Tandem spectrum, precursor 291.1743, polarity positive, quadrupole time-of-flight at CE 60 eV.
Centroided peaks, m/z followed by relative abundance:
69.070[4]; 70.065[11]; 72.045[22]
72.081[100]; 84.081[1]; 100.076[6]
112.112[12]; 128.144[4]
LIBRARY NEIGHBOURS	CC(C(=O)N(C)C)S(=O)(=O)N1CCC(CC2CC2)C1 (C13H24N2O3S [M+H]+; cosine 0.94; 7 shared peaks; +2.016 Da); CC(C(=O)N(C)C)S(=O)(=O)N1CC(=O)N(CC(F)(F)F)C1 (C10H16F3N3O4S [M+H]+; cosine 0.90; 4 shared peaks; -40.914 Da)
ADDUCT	[M+H]+
CANDIDATE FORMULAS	C13H23F5O (+0.4 ppm), C13H26N2O3S (+2.1 ppm), C11H23FN6S (-6.4 ppm), C15H27ClO3 (+7.4 ppm); 14 CHNOPSFCl formulas within 10 ppm
FORMULA	C13H26N2O3S
PRECURSOR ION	C13H27N2O3S+
FRAGMENTS	112.112 C7H14N+; 72.081 C4H10N+; 72.045 C3H6NO+
GROUPS	amide; sulfonamide; piperidine
SMILES	CC1CC(C)C(C)N(S(=O)(=O)C(C)C(=O)N(C)C)C1
